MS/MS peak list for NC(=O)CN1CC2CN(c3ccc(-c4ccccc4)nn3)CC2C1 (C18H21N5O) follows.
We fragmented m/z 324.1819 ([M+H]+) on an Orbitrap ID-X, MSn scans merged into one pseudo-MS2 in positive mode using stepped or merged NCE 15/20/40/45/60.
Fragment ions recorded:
44.0494 (2) 58.0649 (49) 94.0649 (2) 108.0806 (6) 157.0759 (6) 184.0869 (6) 198.1025 (4) 200.1182 (2) 236.1182 (5) 324.1816 (100)
